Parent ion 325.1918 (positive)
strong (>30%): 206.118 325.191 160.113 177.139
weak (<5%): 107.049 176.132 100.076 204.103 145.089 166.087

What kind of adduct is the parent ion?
[M+H]+
Anyone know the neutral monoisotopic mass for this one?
324.1838
Formula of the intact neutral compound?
C20H24N2O2
Which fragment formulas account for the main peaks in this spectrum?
206.118 C12H16NO2+, 177.139 C11H17N2+, 176.132 C11H16N2+, 160.113 C11H14N+, 107.049 C7H7O+
What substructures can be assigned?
amide, phenol, aniline nitrogen, benzene ring
Please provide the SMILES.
CC1CN(C)c2ccccc2CN1C(=O)CCc1ccc(O)cc1
MS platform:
Bruker timsTOF Pro 2
Which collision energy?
20 eV
CCS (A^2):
168.6
